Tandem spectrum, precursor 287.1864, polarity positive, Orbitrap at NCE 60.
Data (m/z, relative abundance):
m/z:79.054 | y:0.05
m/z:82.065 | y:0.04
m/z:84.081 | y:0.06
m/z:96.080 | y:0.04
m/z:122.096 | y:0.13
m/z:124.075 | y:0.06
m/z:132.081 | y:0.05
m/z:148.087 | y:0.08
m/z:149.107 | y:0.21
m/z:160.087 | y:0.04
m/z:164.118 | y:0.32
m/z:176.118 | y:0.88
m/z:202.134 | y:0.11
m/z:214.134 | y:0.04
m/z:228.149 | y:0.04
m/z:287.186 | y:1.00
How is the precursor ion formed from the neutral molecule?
[M+H]+
How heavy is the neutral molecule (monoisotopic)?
286.1794
Candidate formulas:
C16H30S2 (+0.8 ppm), C16H22N4O (-0.8 ppm), C9H19FN10 (+4.6 ppm); 7 CHNOPSFCl formulas within 5 ppm
Provide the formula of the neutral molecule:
C16H22N4O
Identify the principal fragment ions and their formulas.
176.118 C10H14N3+, 164.118 C9H14N3+, 149.107 C9H13N2+
Which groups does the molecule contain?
lactam; pyrrolidine; pyrimidine
Propose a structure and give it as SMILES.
c12ncnc(N3CCC4(CNC(=O)C4)C3)c1CCCCC2
